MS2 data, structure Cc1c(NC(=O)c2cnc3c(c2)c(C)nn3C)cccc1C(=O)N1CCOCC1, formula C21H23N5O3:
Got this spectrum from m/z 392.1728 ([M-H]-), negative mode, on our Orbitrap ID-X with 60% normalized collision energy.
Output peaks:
<mz>176.0342 146.0717 132.0448 41.9981</mz>
<int>11 100 23 24</int>
